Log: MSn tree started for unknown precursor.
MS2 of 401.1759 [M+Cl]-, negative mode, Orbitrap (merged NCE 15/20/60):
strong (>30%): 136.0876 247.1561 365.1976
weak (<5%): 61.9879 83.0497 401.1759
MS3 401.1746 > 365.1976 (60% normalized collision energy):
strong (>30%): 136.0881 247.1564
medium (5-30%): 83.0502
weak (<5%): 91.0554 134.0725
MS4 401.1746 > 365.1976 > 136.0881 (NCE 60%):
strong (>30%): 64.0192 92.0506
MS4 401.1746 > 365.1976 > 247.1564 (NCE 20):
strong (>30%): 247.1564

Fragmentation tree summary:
C21H26ClN4O2- -(ClH)-> C21H25N4O2- -(C14H15NO2)-> C7H10N3-
C21H26ClN4O2- -(ClH)-> C21H25N4O2- -(C8H6O)-> C13H19N4O-
- State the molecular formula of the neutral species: C21H26N4O2
- Structure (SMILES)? Cn1nc2c(c1NC(=O)C1CCCN(C(=O)Cc3ccccc3)C1)CCC2
